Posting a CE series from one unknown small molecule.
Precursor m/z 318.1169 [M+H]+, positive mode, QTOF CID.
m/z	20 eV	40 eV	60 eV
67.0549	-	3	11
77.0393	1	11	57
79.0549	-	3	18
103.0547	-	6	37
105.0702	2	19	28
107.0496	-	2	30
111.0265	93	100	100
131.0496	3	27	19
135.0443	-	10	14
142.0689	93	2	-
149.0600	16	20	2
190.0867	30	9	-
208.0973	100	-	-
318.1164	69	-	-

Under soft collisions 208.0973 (C11H14NO3+) leads; under hard collisions 111.0265 (C6H7S+) leads.
Question: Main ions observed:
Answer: 208.0973 C11H14NO3+; 190.0867 C11H12NO2+; 149.0600 C9H9O2+; 142.0689 C7H12NS+; 135.0443 C8H7O2+; 131.0496 C9H7O+; 111.0265 C6H7S+; 107.0496 C7H7O+
Question: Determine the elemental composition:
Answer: C17H19NO3S
Question: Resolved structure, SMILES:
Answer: CN(CCc1cccs1)C(=O)CCc1ccc(C(=O)O)cc1
Question: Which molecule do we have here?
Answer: 4-(2-{methyl[2-(thiophen-2-yl)ethyl]carbamoyl}ethyl)benzoic acid
